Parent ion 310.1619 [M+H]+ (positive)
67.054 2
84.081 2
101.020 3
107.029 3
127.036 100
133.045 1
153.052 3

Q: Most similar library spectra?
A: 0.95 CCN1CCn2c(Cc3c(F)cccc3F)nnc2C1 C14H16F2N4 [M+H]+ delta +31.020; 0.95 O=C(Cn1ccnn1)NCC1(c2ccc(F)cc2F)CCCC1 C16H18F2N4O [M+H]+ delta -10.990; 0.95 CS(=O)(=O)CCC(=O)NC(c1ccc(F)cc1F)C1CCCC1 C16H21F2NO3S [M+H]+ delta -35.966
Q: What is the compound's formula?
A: C17H21F2NO2
Q: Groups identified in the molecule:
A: amide, alcohol, benzene ring, aryl fluoride
Q: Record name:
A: 1-(3,5-difluorophenyl)-N-[(1R,2R)-2-hydroxycyclopentyl]cyclopentane-1-carboxamide
Q: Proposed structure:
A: O=C(NC1CCCC1O)C1(c2cc(F)cc(F)c2)CCCC1
Q: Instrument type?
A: Bruker timsTOF Pro 2
Q: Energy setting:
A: 60 eV
Q: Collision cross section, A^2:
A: 170.8
